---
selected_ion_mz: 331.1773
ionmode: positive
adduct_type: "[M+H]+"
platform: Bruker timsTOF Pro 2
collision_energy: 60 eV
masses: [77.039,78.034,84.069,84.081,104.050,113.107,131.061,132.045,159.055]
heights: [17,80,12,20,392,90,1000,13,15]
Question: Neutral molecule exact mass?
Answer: 330.1692
Question: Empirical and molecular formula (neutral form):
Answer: C17H22N4O3
Question: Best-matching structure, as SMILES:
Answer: CC(CC(=O)O)N1CCN(C(=O)Cc2cnn3ccccc23)CC1
